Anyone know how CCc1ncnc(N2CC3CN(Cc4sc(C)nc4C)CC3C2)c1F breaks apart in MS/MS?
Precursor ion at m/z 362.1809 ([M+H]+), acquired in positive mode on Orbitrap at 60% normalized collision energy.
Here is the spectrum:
44.049 = 0.02 (C2H6N+), 44.979 = 0.03, 85.010 = 0.21, 126.037 = 1.00 (C6H8NS+), 127.066 = 0.07 (C6H8FN2+), 194.109 = 0.04 (C10H13FN3+), 237.151 = 0.04 (C12H18FN4+)
